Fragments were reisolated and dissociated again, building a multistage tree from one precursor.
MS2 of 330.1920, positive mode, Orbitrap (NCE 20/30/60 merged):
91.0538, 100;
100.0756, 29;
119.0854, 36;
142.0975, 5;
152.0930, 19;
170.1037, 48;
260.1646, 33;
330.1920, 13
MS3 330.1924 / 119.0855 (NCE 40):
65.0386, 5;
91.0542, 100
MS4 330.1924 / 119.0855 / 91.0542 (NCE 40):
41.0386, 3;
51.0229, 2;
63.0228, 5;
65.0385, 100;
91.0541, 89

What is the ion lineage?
C17H24N5O2+, minus C8H13N5O2 gives C9H11+, minus C2H4 gives C7H7+
By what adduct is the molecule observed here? [M+H]+. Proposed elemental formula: C17H23N5O2. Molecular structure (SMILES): CCC(CC(=O)N1CCC(O)(c2nn[nH]n2)CC1)c1ccccc1.
